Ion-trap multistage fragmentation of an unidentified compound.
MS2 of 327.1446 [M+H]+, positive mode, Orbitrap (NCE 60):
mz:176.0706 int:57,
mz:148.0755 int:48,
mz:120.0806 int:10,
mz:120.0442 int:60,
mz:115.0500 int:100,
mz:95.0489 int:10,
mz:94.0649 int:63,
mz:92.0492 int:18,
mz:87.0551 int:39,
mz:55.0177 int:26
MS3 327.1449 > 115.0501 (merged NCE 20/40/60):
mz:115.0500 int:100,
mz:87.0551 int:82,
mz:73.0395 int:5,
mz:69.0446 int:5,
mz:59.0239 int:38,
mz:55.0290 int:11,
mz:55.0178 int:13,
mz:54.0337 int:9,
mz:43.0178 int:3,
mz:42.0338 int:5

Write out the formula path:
C17H19N4O3+ -(C13H12N2O)-> C4H7N2O2+
FORMULA	C17H18N4O3
SMILES	O=C(CCC(=O)Nc1ccccc1)NNC(=O)Nc1ccccc1
NAME	2-(4-anilino-4-oxobutanoyl)-N-phenylhydrazinecarboxamide
